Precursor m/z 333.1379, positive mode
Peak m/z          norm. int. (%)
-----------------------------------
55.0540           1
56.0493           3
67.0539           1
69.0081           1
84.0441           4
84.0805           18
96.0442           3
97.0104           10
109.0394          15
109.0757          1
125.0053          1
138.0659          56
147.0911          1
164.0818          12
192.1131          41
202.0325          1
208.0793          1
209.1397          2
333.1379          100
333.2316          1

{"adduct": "[M+H]+", "neutral_mass": "332.1307", "formula": "C16H20N4O2S", "fragments": "192.1131 C10H14N3O+; 164.0818 C8H10N3O+; 138.0659 C6H8N3O+; 109.0394 C5H5N2O+; 84.0805 C5H10N+", "smiles": "Cc1cc(=O)nc(N2CCC(NC(=O)Cc3cccs3)CC2)[nH]1", "name": "N-(1-(4-methyl-6-oxo-1,6-dihydropyrimidin-2-yl)piperidin-4-yl)-2-(thiophen-2-yl)acetamide", "instrument": "Orbitrap ID-X", "collision_energy": "NCE 20/45/60 merged"}
